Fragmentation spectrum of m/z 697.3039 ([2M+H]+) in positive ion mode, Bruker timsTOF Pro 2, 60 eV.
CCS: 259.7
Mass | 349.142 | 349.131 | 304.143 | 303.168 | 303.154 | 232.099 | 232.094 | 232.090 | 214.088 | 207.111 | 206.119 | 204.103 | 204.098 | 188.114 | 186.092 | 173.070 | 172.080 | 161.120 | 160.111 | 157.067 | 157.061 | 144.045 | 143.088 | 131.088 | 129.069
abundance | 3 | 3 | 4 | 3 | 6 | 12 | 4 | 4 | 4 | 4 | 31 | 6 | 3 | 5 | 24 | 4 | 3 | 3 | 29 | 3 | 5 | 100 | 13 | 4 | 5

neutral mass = 348.1474
formula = C21H20N2O3
smiles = O=C(c1cc2ccccc2[nH]1)N1CCC(C(=O)O)(c2ccccc2)CC1
name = 1-(1H-indole-2-carbonyl)-4-phenylpiperidine-4-carboxylic acid
